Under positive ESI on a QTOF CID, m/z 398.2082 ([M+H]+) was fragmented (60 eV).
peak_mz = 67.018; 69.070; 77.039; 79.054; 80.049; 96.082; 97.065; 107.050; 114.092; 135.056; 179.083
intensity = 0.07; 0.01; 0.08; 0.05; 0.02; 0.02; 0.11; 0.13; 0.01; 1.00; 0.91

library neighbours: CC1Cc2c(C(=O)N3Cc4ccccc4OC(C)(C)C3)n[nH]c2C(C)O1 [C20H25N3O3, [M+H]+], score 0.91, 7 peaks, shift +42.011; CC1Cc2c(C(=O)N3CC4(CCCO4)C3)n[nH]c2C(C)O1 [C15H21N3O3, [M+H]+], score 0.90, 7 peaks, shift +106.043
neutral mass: 397.2002
formula: C22H27N3O4
fragments: 179.083 C9H11N2O2+, 135.056 C7H7N2O+, 107.050 C7H7O+
smiles: CC1Cc2c(C(=O)N3Cc4ccccc4OC4(CCOCC4)C3)n[nH]c2C(C)O1
